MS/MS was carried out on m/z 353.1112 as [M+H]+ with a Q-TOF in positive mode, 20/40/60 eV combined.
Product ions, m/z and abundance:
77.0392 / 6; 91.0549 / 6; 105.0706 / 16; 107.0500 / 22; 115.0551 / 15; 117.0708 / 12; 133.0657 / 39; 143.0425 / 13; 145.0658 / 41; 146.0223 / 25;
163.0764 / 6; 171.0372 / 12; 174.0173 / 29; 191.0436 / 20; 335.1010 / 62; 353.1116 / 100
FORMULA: C17H15F3N2O3
SMILES: O=C(NC1(CO)COc2ccccc2C1)c1ccc(C(F)(F)F)nc1
